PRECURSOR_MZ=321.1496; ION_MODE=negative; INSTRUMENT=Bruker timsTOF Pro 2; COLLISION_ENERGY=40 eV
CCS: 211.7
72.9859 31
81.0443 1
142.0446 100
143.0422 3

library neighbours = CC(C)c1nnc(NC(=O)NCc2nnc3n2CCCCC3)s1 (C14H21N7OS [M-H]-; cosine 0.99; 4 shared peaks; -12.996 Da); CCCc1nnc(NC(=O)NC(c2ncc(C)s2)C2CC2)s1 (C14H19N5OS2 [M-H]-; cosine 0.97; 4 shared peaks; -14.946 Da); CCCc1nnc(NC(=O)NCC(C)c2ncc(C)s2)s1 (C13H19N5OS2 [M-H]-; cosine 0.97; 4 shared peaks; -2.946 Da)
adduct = [M-H]-
candidate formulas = C13H24ClFN4O2 (-0.9 ppm), C14H22N6OS (-2.2 ppm), C15H28Cl2N2O (-3.1 ppm), C16H31ClS2 (+4.1 ppm), C16H28F2S2 (-9.8 ppm); 38 CHNOPSFCl formulas within 10 ppm
formula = C14H22N6OS
rdbe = 7
smiles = Cc1nn(C(C)C)c(C)c1NC(=O)Nc1nnc(C(C)C)s1
